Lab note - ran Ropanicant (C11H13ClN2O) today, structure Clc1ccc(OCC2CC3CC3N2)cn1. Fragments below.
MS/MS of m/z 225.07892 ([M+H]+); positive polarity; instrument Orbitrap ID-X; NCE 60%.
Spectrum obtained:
strong (>30%): 42.03377 [C2H4N+] 56.04934 [C3H6N+] 67.05402 [C5H7+] 68.04926 [C4H6N+] 79.05399 [C6H7+] 80.04926 [C5H6N+] 81.05709 [C5H7N+] 94.06492 [C6H8N+] 95.04894 [C6H7O+] 96.08056 [C6H10N+] 130.00534 [C5H5ClNO+]
